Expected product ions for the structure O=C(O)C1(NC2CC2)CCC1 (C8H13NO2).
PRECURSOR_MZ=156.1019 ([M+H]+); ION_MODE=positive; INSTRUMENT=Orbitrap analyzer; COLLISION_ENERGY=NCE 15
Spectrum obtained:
58.0648,5
70.0647,22
82.0647,7
83.0487,3
98.0596,3
99.0436,3
110.0961,100
128.1067,8
156.1017,22
